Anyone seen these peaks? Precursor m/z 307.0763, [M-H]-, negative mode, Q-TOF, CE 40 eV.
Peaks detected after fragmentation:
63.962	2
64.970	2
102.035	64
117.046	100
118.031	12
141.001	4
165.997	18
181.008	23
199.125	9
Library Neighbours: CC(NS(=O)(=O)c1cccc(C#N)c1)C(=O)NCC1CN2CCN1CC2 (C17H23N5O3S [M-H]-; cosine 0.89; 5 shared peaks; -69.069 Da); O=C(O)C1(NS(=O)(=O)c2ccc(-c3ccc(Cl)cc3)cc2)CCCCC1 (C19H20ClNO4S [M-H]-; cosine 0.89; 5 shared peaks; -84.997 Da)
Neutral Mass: 308.0831
Formula: C14H16N2O4S
Smiles: S(=O)(=O)(c1ccccc1C#N)N1CCCC1CCC(=O)O
